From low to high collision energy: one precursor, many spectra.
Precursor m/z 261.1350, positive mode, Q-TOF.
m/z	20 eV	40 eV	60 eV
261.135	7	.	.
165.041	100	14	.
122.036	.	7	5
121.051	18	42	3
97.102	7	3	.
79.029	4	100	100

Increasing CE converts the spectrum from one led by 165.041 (C6H5N4O2+) to one led by 79.029 (C4H3N2+).
Note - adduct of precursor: [M+H]+. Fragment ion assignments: 165.041 C6H5N4O2+, 121.051 C5H5N4+, 79.029 C4H3N2+. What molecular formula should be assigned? C13H16N4O2. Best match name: 4-(cyclohexylmethyl)-3-(pyrimidin-2-yl)-4,5-dihydro-1,2,4-oxadiazol-5-one. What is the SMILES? O=c1onc(-c2ncccn2)n1CC1CCCCC1.
